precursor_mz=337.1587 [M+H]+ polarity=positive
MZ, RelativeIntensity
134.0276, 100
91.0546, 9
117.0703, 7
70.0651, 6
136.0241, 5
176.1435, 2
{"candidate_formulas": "C10H24N8OS2 (-0.1 ppm), C11H23F3N2O6 (+1.8 ppm), C17H24N2O3S (+2.0 ppm), C12H24F4N2O2S (+5.8 ppm); 50 CHNOPSFCl formulas within 10 ppm", "formula": "C17H24N2O3S", "diagnostic_ions": "91.0546 = benzyl/tropylium", "groups": "amide; sulfonamide; benzene ring; piperidine", "smiles": "O=C(CN1CCCS1(=O)=O)N1CCCCC1Cc1ccccc1", "instrument": "Bruker timsTOF Pro 2", "collision_energy": "40 eV", "ccs": "173.3"}
